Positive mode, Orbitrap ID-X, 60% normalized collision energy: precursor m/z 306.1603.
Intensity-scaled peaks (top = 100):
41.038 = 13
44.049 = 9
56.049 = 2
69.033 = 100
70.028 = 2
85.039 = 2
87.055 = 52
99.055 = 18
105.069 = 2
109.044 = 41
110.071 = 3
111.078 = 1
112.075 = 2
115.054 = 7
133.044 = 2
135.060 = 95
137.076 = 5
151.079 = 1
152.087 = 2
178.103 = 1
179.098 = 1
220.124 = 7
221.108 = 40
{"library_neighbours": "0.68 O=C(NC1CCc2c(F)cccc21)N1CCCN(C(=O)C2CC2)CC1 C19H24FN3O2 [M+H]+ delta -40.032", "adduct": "[M+H]+", "candidate_formulas": "C16H20FN3O2 (-3.1 ppm), C7H22F2N7O2P (-3.4 ppm), C8H22ClF2N7O (-4.0 ppm), C14H19F4N3 (+5.0 ppm); 11 CHNOPSFCl formulas within 5 ppm", "formula": "C16H20FN3O2", "fragments": "221.108 C12H14FN2O+, 135.060 C9H8F+, 109.044 C7H6F+, 87.055 C3H7N2O+, 69.033 C4H5O+", "rdbe": "8", "smiles": "Fc1cccc(CC(CNC(=O)C2CC2)N2CCNC2=O)c1"}
